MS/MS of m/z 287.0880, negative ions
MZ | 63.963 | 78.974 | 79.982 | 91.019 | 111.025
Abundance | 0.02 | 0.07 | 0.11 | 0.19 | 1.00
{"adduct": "[M-H]-", "candidate_formulas": "C13H21O3PS (+1.3 ppm), C12H17FN2O3S (+3.1 ppm), C8H17FN2O8 (-5.6 ppm), C9H15F3N2O5 (+6.8 ppm), C15H16N2O2S (+7.0 ppm); 44 CHNOPSFCl formulas within 10 ppm", "formula": "C12H17FN2O3S", "fragments": "111.025 C6H4FO-; 91.019 C6H3O-; 79.982 H2NO2S-; 78.974 HNO2S-", "rdbe": "5", "groups": "tertiary amine; sulfonamide; benzene ring; pyrrolidine; aryl fluoride", "smiles": "NS(=O)(=O)C1CCN(CCOc2ccc(F)cc2)C1", "name": "1-[2-(4-fluorophenoxy)ethyl]pyrrolidine-3-sulfonamide", "instrument": "Bruker timsTOF Pro 2", "collision_energy": "60 eV", "ccs": "167.1"}
